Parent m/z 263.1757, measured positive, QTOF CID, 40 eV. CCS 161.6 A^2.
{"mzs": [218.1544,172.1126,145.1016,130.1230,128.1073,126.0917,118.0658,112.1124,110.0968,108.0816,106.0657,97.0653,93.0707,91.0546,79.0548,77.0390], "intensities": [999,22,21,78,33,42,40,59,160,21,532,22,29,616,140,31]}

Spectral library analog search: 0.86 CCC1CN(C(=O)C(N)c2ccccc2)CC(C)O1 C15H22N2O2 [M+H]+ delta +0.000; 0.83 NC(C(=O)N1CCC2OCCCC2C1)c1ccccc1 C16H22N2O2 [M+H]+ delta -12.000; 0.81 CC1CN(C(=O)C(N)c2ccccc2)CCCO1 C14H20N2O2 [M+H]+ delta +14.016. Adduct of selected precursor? [M+H]+. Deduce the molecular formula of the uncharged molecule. C15H22N2O2. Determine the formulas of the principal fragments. 218.1544 C14H20NO+; 106.0657 C7H8N+; 91.0546 C7H7+. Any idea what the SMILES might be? C1CN(C(=O)C(N)c2ccccc2)CCC1C(C)O. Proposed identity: 2-amino-1-[4-(1-hydroxyethyl)piperidin-1-yl]-2-phenylethan-1-one.
